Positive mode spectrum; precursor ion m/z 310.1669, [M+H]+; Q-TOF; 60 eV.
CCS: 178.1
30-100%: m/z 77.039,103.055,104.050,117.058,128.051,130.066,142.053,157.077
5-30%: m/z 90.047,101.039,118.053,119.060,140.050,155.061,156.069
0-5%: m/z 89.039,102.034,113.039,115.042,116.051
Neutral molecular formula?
C17H19N5O
Which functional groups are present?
alcohol; secondary amine; benzene ring; pyrazole
Structure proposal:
OC1CC(NCc2cnn(-c3ccccc3)c2)C1n1cccn1
